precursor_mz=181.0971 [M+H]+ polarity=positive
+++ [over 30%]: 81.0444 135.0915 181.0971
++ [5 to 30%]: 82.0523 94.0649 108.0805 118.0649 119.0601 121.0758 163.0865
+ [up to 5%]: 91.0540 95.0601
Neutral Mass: 180.0899
Formula: C9H12N2O2
Fragments: 135.0915 C8H11N2+, 121.0758 C7H9N2+, 81.0444 C4H5N2+
Smiles: O=C(O)CC1CCn2cncc2C1
Instrument: Orbitrap ID-X
Collision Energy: NCE 45%
